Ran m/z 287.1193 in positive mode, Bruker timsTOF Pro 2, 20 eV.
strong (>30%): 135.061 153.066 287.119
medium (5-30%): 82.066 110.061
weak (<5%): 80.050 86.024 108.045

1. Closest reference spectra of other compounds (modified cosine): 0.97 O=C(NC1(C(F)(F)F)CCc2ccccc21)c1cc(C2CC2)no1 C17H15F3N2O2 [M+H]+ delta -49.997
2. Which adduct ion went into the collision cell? [M+H]+
3. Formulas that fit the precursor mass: C16H15FN2O2 (+0.9 ppm), C10H21Cl2FN4 (-2.5 ppm), C13H19ClF4 (+3.1 ppm), C8H22N4O3S2 (-4.6 ppm), C11H24ClO4P (+6.8 ppm); 32 CHNOPSFCl formulas within 10 ppm
4. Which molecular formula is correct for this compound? C16H15FN2O2
5. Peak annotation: 153.066 C7H9N2O2+; 135.061 C9H8F+; 108.045 C6H6NO+; 82.066 C5H8N+
6. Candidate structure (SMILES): O=C(NC1CCc2cc(F)ccc21)c1cc(C2CC2)no1
